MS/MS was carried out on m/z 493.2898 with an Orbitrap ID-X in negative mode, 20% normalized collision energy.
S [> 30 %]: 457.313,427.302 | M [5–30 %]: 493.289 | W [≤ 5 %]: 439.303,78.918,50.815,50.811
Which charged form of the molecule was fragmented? [M+Cl]-. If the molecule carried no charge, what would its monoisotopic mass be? 458.3217. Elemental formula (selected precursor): C21H42ClN6O5-. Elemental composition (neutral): C21H42N6O5. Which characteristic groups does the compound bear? amide; alcohol; primary amine. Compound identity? LSKL, Inhibitor of Thrombospondin (TSP-1). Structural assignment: CC(C)CC(N)C(=O)NC(CO)C(=O)NC(CCCCN)C(=O)NC(CC(C)C)C(N)=O.
